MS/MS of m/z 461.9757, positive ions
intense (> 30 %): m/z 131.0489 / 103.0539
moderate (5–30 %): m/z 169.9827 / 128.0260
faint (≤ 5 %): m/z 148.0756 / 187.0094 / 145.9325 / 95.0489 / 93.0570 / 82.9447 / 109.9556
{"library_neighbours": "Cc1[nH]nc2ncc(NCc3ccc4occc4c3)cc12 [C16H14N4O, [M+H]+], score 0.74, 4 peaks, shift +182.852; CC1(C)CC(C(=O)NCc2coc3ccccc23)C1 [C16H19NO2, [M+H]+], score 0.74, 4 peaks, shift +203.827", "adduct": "[M+H]+", "formula": "C18H15Cl4N3OS", "precursor_ion": "C18H16Cl4N3OS+", "fragments": "187.0094 C7H8ClN2S+; 169.9827 C7H5ClNS+; 148.0756 C9H10NO+; 131.0489 C9H7O+; 128.0260 C6H7ClN+; 103.0539 C8H7+", "class": "Phenylpropanoids and polyketides > Cinnamic acids and derivatives > Cinnamic acid amides", "smiles": "O=C(C=Cc1ccccc1)NC(NC(=S)Nc1ccc(Cl)cc1)C(Cl)(Cl)Cl", "instrument": "Orbitrap ID-X", "collision_energy": "NCE 60%"}
